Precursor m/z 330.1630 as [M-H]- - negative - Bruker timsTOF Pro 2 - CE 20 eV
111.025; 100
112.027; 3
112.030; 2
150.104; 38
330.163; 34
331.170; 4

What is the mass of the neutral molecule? 331.1696
Write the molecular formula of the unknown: C18H22FN3O2
What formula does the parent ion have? C18H21FN3O2-
Peak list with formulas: 111.025 C6H4FO-
Which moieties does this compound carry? amide, benzene ring, piperidine, pyrazole, aryl fluoride
Inferred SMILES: Fc1cccc(OCCCC(=O)N2CCCC(c3ccn[nH]3)C2)c1
